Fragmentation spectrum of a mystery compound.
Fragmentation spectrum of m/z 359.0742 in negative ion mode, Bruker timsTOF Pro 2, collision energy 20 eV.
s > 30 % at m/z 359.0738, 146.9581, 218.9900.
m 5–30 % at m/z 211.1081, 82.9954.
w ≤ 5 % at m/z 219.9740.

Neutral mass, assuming [M-H]-: 359.0742 + 1.0073 = 360.0815 Da.
Considering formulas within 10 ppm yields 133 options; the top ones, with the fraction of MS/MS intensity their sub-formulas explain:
C14H20N2O5S2 +0.3 ppm, 100%
C12H20ClF2N2O4P -0.7 ppm, 100%
C10H16F3N4O5P +1.2 ppm, 100%
C13H18FN4O3PS -1.8 ppm, 100%
Equal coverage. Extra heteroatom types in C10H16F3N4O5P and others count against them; C14H20N2O5S2 stands (+0.3 ppm, RDBE 6).
The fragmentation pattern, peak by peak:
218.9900 C6H7N2O3S2-, loss of C8H12O2
211.1081 C10H15N2O3-, loss of C4H4O2S2
146.9581 C4H3O2S2-, loss of C10H16N2O3
82.9954 C4H3S-, loss of C10H16N2O5S
Interpreted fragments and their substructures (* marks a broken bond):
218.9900 *NC(=O)CNS(=O)(=O)c1cccs1
211.1081 *NCC(=O)NC1(CC(=O)O)CCCCC1
146.9581 *S(=O)(=O)c1cccs1
82.9954 *c1cccs1
Record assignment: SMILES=O=C(O)CC1(NC(=O)CNS(=O)(=O)c2cccs2)CCCCC1; formula=C14H20N2O5S2
